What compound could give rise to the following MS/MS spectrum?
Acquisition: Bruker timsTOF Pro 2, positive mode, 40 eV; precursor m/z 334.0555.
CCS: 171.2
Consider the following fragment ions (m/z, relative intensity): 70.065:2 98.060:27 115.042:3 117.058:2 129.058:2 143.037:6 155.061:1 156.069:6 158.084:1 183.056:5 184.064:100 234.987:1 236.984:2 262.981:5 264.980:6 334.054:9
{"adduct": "[M+H]+", "formula": "C15H16BrN3O", "smiles": "Cc1cc(C(=O)N2CCCC2)nn1-c1ccc(Br)cc1"}
